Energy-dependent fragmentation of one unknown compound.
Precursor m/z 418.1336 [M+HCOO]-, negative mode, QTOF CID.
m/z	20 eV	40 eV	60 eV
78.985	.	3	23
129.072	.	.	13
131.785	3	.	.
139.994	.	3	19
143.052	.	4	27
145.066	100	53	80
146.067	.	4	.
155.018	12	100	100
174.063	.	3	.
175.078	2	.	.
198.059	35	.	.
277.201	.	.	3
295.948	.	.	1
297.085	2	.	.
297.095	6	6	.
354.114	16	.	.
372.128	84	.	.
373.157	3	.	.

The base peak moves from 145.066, C10H9O-, at the lowest energy to 155.018, C7H7O2S-, at the highest.
{"formula": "C20H23NO4S", "name": "2-hydroxy-N-[(4-methanesulfonylphenyl)methyl]-N-methyl-1,2,3,4-tetrahydronaphthalene-2-carboxamide", "smiles": "CN(Cc1ccc(S(C)(=O)=O)cc1)C(=O)C1(O)CCc2ccccc2C1"}
